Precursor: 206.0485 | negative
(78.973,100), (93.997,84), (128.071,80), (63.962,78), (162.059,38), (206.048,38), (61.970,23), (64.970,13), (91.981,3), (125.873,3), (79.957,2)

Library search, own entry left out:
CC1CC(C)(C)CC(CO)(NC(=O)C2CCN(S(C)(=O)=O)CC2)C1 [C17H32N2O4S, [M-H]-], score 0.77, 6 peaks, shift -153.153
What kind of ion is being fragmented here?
[M-H]-
So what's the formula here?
C7H13NO4S
Which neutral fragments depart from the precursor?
CO2 (carbon dioxide) to 162.059
Which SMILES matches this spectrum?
CS(=O)(=O)N1CCC(C(=O)O)CC1
Which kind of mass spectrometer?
Orbitrap ID-X, MSn scans merged into one pseudo-MS2
CE:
NCE 20/30/40/60 merged
